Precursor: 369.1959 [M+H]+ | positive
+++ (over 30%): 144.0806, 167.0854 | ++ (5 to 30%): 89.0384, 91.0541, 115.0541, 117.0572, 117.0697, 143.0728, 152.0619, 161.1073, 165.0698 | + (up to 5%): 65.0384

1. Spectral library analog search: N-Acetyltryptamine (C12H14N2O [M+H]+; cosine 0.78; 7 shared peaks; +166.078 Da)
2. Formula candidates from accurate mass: C18H34Cl2O3 (+0.3 ppm), C25H24N2O (-0.7 ppm), C19H29ClF4 (-2.1 ppm), C16H30ClFN2O4 (+2.2 ppm), C14H27ClF2N6O (-4.5 ppm); 27 CHNOPSFCl formulas within 5 ppm
3. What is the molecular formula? C25H24N2O
4. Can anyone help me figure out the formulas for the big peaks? 167.0854 C13H11+; 161.1073 C10H13N2+; 144.0806 C10H10N+; 117.0697 C9H9+; 115.0541 C9H7+
5. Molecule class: Diphenylmethanes
6. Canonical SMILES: O=C(CC(c1ccccc1)c1ccccc1)NCCc1c[nH]c2ccccc12
7. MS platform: Orbitrap ID-X, MSn scans merged into one pseudo-MS2
8. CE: merged NCE 20/30/40/60
